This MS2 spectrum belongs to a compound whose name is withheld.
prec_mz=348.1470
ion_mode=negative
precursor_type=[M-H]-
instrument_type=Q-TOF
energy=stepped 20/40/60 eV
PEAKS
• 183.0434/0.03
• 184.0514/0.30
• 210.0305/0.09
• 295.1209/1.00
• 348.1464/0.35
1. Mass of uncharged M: 349.1539
2. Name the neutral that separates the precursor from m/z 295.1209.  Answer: C3H3N
3. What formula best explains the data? C19H19N5O2
4. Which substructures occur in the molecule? amide, nitrile, benzene ring, pyrazole, pyrimidine
5. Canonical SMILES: CC(C1CC1)N(CCC#N)C(=O)c1c[nH]n2c1nc(=O)c1ccccc12
